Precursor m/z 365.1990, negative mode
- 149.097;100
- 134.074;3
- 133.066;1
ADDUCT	[M-H]-
NEUTRAL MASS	366.2056
FORMULA	C21H26N4O2
RDBE	11
GROUPS	amide, benzene ring, pyrazole, pyrimidine
SMILES	c1(C)cc2ncc(C(=O)NCCOc3ccc(C(C)(C)C)cc3)c(C)n2n1
INSTRUMENT	Bruker timsTOF Pro 2
COLLISION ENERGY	40 eV
CCS	205.6
